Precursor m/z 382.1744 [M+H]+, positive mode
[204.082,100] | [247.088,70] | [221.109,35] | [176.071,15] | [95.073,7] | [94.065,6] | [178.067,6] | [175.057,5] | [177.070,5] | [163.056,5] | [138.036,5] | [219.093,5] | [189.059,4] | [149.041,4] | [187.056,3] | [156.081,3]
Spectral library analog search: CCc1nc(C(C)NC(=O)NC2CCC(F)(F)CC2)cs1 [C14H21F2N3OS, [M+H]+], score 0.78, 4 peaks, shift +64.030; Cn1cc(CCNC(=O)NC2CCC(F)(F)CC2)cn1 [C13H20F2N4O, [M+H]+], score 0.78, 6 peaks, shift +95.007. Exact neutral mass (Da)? 381.1664. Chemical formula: C19H22F3N3O2. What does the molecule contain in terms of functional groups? urea; benzene ring; piperidine; aryl fluoride. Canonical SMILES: O=C(NCC1CCCC1(F)F)N1CCC(c2noc3cc(F)ccc23)CC1. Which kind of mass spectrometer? Bruker timsTOF Pro 2. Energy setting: 40 eV. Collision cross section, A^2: 181.5.
